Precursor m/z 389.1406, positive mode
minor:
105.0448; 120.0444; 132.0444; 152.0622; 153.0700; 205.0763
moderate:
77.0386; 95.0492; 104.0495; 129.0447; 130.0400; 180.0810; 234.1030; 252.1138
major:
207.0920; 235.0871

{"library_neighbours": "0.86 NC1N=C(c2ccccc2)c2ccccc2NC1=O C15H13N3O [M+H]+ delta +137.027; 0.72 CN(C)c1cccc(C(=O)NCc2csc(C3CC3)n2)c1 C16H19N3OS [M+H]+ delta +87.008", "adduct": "[M+H]+", "candidate_formulas": "C14H27ClF2N4S2 (-0.1 ppm), C22H17FN4O2 (-0.6 ppm), C13H23ClF2N4O5 (+2.1 ppm); 65 CHNOPSFCl formulas within 5 ppm", "formula": "C22H17FN4O2", "fragments": "235.0871 C15H11N2O+, 207.0920 C14H11N2+, 129.0447 C8H5N2+", "rdbe": "16", "smiles": "O=C(Nc1ccccc1F)NC1N=C(c2ccccc2)c2ccccc2NC1=O", "instrument": "Orbitrap ID-X, MSn scans merged into one pseudo-MS2", "collision_energy": "stepped or merged NCE 15/20/40/60"}
